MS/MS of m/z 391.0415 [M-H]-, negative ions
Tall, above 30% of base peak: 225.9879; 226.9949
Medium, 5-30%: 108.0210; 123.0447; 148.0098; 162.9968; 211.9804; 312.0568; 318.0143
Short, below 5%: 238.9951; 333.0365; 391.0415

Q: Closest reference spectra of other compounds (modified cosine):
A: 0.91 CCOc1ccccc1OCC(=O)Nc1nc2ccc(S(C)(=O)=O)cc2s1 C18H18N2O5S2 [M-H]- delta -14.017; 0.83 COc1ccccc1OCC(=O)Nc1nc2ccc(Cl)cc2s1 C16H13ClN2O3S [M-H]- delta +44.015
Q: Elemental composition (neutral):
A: C17H16N2O5S2
Q: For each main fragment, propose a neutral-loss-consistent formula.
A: 312.0568 C16H12N2O3S-, 226.9949 C8H7N2O2S2-, 148.0098 C7H4N2S-, 123.0447 C7H7O2-, 108.0210 C6H4O2-
Q: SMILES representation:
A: COc1ccccc1OCC(=O)Nc1nc2ccc(S(C)(=O)=O)cc2s1
Q: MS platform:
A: Bruker timsTOF Pro 2
Q: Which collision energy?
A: 40 eV
Q: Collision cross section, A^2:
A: 207.2
